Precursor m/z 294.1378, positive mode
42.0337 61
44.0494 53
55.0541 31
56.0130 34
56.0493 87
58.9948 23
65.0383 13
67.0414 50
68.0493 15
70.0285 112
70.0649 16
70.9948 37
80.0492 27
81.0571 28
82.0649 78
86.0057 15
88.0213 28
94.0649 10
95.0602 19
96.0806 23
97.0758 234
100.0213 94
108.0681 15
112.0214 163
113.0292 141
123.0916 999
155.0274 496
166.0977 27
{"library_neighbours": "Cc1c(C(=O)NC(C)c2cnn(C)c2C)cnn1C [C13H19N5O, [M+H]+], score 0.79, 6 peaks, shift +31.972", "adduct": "[M+H]+", "formula": "C13H19N5OS", "fragments": "155.0274 C6H7N2OS+; 123.0916 C7H11N2+; 97.0758 C5H9N2+", "smiles": "Cc1ncc(CNC(=O)NC(C)c2cnn(C)c2C)s1", "instrument": "Orbitrap ID-X", "collision_energy": "NCE 60%"}
